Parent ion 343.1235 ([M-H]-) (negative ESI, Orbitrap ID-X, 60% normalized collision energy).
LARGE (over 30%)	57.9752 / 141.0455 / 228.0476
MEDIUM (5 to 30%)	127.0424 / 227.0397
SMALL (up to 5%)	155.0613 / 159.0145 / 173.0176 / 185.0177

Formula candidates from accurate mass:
C17H20N4O2S (+0.2 ppm), C17H17F5N2 (-1.2 ppm), C25H16N2 (-1.7 ppm), C12H23F3N4S2 (-2.5 ppm), C12H20F4N4OS (+4.0 ppm); 35 CHNOPSFCl formulas within 5 ppm
Provide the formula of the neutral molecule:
C17H20N4O2S
Report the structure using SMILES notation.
n1nc(-c2c[nH]c3ccccc23)n(C)c1SC(CC)C(=O)OCC
